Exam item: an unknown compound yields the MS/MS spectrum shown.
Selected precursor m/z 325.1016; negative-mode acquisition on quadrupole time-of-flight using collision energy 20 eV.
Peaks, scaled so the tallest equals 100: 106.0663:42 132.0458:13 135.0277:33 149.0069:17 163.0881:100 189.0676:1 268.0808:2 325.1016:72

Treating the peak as [M-H]- leaves a neutral of 325.1016 + 1.0073 = 326.1089 Da.
Formula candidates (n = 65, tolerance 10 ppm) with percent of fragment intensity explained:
C18H18N2O2S -0.1 ppm, 100%
C10H14N8O5 +0.5 ppm, 100%
C8H16F2N8O2S +1.2 ppm, 100%
C15H19FN2O3S -3.6 ppm, 100%
The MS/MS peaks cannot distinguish C18H18N2O2S from C10H14N8O5. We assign C18H18N2O2S (-0.1 ppm error, RDBE 11).
Identify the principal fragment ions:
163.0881 C9H11N2O-, loss of C9H6OS
149.0069 C8H5OS-, loss of C10H12N2O
135.0277 C8H7S-, loss of C10H10N2O2
132.0458 C8H6NO-, loss of C10H11NOS
106.0663 C7H8N-, loss of C11H9NO2S
These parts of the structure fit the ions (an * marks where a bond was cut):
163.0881 *Nc1ccccc1CC(=O)NC
135.0277 *C1CSc2ccccc21
106.0663 *Cc1ccccc1N*
Confirmed: CNC(=O)Cc1ccccc1NC(=O)C1CSc2ccccc21 (C18H18N2O2S).
